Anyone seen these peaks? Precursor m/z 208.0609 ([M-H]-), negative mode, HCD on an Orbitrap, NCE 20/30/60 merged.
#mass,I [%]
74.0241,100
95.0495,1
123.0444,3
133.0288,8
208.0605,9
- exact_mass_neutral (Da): 209.0688
- Give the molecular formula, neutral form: C10H11NO4
- Which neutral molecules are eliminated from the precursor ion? C2H5NO2 (glycine) to 133.0288
- Which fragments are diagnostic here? 74.0241 = glycinate
- What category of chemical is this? Carboxylic acids and derivatives
- Please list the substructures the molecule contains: carboxylic acid, amide, phenol, benzene ring
- Annotated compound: 4-Hydroxyphenylacetylglycine
- Write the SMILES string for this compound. O=C(O)CNC(=O)Cc1ccc(O)cc1
